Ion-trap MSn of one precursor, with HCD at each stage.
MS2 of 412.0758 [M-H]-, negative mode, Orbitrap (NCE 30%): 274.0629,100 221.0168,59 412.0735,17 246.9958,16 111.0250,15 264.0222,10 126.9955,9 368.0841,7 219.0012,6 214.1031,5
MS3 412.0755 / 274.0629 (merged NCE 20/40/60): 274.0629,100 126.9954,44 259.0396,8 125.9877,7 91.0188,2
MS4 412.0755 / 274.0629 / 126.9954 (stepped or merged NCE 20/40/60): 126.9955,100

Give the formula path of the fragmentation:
C22H16ClFNO4-, minus C7H3FO2 gives C15H13ClNO2-, minus C9H9NO gives C6H4ClO-
Question: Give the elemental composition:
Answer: C22H17ClFNO4
Question: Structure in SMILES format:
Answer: CC(NC(=O)c1cc(Cl)ccc1Oc1ccc(F)cc1)c1ccc(C(=O)O)cc1
